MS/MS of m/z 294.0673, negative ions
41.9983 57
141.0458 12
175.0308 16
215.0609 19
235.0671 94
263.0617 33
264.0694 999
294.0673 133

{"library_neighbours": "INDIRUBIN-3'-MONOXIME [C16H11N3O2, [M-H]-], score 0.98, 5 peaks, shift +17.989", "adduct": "[M-H]-", "neutral_mass": "295.0757", "candidate_formulas": "C11H19ClNO4P (+1.9 ppm), C11H13N5O3S (+2.3 ppm), C16H10FN3O2 (-3.8 ppm), C7H12F2N7O2P (-4.2 ppm), C7H17F3N3O2PS (+4.9 ppm); 22 CHNOPSFCl formulas within 5 ppm", "formula": "C16H10FN3O2", "smiles": "O=Nc1c(-c2c(O)[nH]c3ccc(F)cc23)[nH]c2ccccc12", "name": "5'-fluoroindirubinoxime", "instrument": "Orbitrap ID-X, MSn scans merged into one pseudo-MS2", "collision_energy": "NCE 20/30/40/60 merged"}
